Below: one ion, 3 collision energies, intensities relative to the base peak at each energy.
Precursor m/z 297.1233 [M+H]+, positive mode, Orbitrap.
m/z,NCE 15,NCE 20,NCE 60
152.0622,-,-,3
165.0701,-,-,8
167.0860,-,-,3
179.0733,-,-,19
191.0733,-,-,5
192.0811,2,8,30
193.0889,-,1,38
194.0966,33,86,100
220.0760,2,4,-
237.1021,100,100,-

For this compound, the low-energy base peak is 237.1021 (C15H13N2O+) and the high-energy base peak is 194.0966 (C14H12N+).
{"fragments": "237.1021 C15H13N2O+; 194.0966 C14H12N+; 193.0889 C14H11N+; 192.0811 C14H10N+; 179.0733 C13H9N+", "formula": "C17H16N2O3", "smiles": "CC(=O)OC1Cc2ccccc2N(C(N)=O)c2ccccc21", "name": "Eslicarbazepine acetate"}
